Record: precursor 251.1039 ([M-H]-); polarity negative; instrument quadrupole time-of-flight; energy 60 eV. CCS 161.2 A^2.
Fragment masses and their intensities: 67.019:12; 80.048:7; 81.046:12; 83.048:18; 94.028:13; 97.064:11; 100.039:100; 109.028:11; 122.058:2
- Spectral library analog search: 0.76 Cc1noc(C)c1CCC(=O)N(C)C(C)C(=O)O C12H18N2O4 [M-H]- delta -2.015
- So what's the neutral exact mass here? 252.1110
- Formula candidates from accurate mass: C12H16N2O4 (+0.7 ppm), C10H18F2N2OS (+1.5 ppm), C10H21FN2S2 (-7.3 ppm); 14 CHNOPSFCl formulas within 10 ppm
- Formula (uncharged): C12H16N2O4
- Fragment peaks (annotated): 100.039 C4H6NO2-, 94.028 C5H4NO-, 83.048 C5H7O-
- Hydrogen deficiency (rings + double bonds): 6
- Anyone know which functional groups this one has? carboxylic acid; amide
- Structure, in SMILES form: Cc1noc(C)c1CCC(=O)NC1(C(=O)O)CC1
